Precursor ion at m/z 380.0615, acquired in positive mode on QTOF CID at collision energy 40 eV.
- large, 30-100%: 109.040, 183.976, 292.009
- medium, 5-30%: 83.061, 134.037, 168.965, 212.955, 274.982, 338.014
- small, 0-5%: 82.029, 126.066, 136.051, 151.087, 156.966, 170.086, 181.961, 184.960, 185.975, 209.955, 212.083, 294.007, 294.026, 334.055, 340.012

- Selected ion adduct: [M+H]+
- Which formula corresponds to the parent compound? C16H18BrN3O3
- Assign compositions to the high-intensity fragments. 338.014 C13H13BrN3O3+; 292.009 C12H11BrN3O+; 183.976 C7H7BrN+; 134.037 C6H4N3O+; 109.040 C5H5N2O+
- What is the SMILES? Cc1c(C(=O)NC(C(=O)O)c2ccccc2Br)cnn1C(C)C
